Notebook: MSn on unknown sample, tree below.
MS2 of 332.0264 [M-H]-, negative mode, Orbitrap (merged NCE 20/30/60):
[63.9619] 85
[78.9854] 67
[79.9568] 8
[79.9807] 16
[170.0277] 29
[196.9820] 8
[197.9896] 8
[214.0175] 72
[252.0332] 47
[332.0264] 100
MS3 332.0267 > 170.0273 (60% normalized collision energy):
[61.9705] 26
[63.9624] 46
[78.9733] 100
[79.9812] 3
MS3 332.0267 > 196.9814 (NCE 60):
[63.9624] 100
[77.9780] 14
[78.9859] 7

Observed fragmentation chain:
C12H14NO6S2- -(C5H6O4S)-> C7H8NO2S-
C12H14NO6S2- -(C8H7O2)-> C4H7NO4S2-
Neutral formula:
C12H15NO6S2
Top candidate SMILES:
O=C(O)c1ccc(CS(=O)(=O)NC2CCS(=O)(=O)C2)cc1
